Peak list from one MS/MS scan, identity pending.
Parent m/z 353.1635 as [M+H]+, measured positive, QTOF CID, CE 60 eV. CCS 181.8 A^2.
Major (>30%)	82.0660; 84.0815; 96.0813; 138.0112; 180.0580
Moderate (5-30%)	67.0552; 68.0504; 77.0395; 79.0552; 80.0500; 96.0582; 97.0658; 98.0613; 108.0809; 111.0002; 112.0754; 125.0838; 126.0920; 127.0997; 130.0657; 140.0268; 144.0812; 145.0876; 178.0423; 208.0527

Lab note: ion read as [M+H]+, so M = 353.1635 - 1.0073 = 352.1562 Da.
Of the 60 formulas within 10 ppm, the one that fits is C18H25ClN2O3 (+2.4 ppm, RDBE 7).
Assigned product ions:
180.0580 C10H11ClN+, loss of C8H15NO3
138.0112 C7H5ClN+, loss of C11H21NO3
96.0813 C6H10N+, loss of C12H16ClNO3
84.0815 C5H10N+, loss of C13H16ClNO3; tetrahydropyridinium (piperidine type)
82.0660 C5H8N+, loss of C13H18ClNO3
Structural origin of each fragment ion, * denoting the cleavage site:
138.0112 *CN(*)c1ccccc1Cl
Name: 1-(2-chlorophenyl)-3-{[(4-hydroxyoxan-4-yl)methyl](methyl)amino}piperidin-2-one; Formula: C18H25ClN2O3; SMILES: CN(CC1(O)CCOCC1)C1CCCN(c2ccccc2Cl)C1=O
This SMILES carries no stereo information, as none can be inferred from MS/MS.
